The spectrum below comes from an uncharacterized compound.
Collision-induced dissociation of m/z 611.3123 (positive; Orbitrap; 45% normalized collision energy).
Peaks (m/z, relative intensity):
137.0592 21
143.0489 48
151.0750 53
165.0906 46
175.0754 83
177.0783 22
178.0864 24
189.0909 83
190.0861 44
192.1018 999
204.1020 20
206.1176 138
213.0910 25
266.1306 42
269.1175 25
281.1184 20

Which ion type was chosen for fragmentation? [M+H]+
Precursor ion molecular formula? C37H43N2O6+
Composition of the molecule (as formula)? C37H42N2O6
Rings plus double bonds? 18
Compound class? Benzylisoquinolines
Groups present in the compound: phenol, methoxy, tertiary amine, benzene ring
Tentative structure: COc1cc2c(cc1O)C(Cc1ccc(O)c(Oc3ccc(CC4c5cc(OC)c(OC)cc5CCN4C)cc3)c1)N(C)CC2
Best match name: Daurisoline
